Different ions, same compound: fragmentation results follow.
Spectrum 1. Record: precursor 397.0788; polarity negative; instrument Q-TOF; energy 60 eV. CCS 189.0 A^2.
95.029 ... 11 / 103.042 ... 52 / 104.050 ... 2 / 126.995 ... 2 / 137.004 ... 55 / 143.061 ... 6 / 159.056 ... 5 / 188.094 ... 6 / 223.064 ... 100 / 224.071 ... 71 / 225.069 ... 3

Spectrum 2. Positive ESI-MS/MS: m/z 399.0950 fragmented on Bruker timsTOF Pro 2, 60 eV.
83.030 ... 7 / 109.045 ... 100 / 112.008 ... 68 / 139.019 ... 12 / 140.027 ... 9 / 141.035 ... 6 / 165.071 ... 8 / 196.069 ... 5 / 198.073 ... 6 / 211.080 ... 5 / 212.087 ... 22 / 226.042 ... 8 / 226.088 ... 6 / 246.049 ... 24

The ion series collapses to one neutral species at 398.0861 from 397.0788 as [M-H]-; 398.0877 from 399.0950 as [M+H]+.
What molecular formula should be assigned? C18H20ClFN2O3S
Assign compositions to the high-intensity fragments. from the [M-H]- precursor, 223.064 C11H12ClN2O-, 159.056 C9H7N2O-, 143.061 C9H7N2-
Structure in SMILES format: O=S(=O)(Cc1cccc(F)c1)Nc1ccc(Cl)c(CN2CCOCC2)c1
